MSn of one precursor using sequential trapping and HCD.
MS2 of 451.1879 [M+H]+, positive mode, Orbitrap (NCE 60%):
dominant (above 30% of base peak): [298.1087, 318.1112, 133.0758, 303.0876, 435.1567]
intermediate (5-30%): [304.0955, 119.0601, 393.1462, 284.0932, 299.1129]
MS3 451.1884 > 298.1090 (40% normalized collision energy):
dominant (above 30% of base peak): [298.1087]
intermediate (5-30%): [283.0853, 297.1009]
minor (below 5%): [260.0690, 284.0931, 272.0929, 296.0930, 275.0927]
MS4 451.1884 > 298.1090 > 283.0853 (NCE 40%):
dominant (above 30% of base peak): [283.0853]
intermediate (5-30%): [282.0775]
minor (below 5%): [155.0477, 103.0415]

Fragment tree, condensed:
C26H23N6O2+ -(C8H11NO2)-> C18H12N5+ -(CH3)-> C17H9N5+
Formula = C26H22N6O2
Smiles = c12nc3ccccc3nc1n(-c1cc(OC)cc(OC)c1)c(N)c2-c1nc2ccccc2n1C
Name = 1-(3,5-dimethoxyphenyl)-3-(1-methyl-1H-benzimidazol-2-yl)-1H-pyrrolo[2,3-b]quinoxalin-2-amine
